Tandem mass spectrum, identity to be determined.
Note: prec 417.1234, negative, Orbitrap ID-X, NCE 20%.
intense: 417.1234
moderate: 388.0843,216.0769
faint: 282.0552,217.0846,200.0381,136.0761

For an [M-H]- ion, the uncharged species has mass 417.1234 + 1.0073 = 418.1307 Da.
Taking C19H22N4O5S from the 106 candidates at 5 ppm (-1.0 ppm error, RDBE 11).
Fragment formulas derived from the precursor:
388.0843 C17H16N4O5S-, loss of C2H5
216.0769 C11H10N3O2-, loss of C8H11NO3S
Verdict: 5-{4-[(4-ETHOXYPHENYL)SULFAMOYL]-5-METHYLFURAN-2-YL}-N,N-DIMETHYL-1H-PYRAZOLE-4-CARBOXAMIDE, formula C19H22N4O5S, SMILES CCOc1ccc(NS(=O)(=O)c2cc(-c3[nH]ncc3C(=O)N(C)C)oc2C)cc1.
